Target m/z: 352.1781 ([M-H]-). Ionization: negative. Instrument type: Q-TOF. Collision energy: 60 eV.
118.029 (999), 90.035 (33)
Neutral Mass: 353.1852
Candidate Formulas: C19H23N5O2 (+0.6 ppm), C14H24ClN9 (+3.0 ppm), C17H28N3O3P (-4.1 ppm), C18H27NO6 (+4.4 ppm); 33 CHNOPSFCl formulas within 10 ppm
Formula: C19H23N5O2
Fragments: 118.029 C7H4NO-; 90.035 C6H4N-
Smiles: c1(C#N)ccc(OCCN2CC(OC)CC2c2nc(C3CC3)n[nH]2)cc1
